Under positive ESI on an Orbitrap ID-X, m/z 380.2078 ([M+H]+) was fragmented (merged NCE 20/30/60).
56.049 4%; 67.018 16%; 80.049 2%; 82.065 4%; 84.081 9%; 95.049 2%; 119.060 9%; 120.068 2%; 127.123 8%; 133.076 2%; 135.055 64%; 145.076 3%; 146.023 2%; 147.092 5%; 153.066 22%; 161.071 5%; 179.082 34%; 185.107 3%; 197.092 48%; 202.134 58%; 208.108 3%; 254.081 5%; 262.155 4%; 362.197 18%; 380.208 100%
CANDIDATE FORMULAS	C21H25N5O2 (-0.8 ppm), C18H34FNO2S2 (-2.6 ppm), C15H31Cl2N7 (-3.4 ppm), C14H30FN7S2 (+4.5 ppm); 22 CHNOPSFCl formulas within 5 ppm
FORMULA	C21H25N5O2
DIAGNOSTIC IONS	84.081 = tetrahydropyridinium (piperidine type)
RDBE	12
SMILES	CC1Cc2c(C(=O)N3CCC(c4c[nH]c5ncccc45)CC3)n[nH]c2C(C)O1
